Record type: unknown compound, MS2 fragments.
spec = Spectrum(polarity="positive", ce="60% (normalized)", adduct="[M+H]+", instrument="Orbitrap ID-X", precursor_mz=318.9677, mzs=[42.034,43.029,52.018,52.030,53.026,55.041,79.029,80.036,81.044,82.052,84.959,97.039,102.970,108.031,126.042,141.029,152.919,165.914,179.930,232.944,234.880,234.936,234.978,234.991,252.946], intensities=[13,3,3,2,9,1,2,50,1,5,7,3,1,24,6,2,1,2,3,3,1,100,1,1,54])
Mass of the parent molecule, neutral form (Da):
317.9614
Note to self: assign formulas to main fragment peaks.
234.936 C5H4IN2O+; 108.031 C5H4N2O+; 82.052 C4H6N2+; 80.036 C4H4N2+; 42.034 C2H4N+
Give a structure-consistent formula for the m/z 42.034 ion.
C2H4N+
Molecular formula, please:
C8H7IN4O2
Present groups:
amide, pyrazole
Elucidated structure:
Cn1cc(I)c(C(=O)Nc2ccon2)n1
